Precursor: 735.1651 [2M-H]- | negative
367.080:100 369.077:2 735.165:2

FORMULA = C16H20N2O4S2
INSTRUMENT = Bruker timsTOF Pro 2
COLLISION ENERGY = 20 eV
CCS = 258.7
